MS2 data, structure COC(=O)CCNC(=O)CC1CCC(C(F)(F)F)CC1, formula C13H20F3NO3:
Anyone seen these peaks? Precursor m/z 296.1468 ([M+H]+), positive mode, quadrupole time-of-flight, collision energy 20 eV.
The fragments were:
72.045 : 6 "C3H6NO+"
104.071 : 95 "C4H10NO2+"
125.077 : 4 "C8H10F+"
145.083 : 17 "C8H11F2+"
165.089 : 24 "C8H12F3+"
193.084 : 34 "C9H12F3O+"
222.110 : 9 "C10H15F3NO+"
264.121 : 100 "C12H17F3NO2+"
278.136 : 2 "C13H19F3NO2+"
296.147 : 20 "C13H21F3NO3+"
